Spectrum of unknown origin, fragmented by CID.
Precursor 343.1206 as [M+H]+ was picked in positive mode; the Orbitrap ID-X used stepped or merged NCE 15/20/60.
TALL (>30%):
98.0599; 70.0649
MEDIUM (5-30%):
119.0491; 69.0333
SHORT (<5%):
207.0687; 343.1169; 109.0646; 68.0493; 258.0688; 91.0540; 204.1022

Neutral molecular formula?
C19H19ClN2O2
Molecular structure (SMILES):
Cc1cccc(C(=O)N(CN2CCCC2=O)c2cccc(Cl)c2)c1
Identify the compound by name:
N-(3-chlorophenyl)-3-methyl-N-[(2-oxopyrrolidin-1-yl)methyl]benzamide
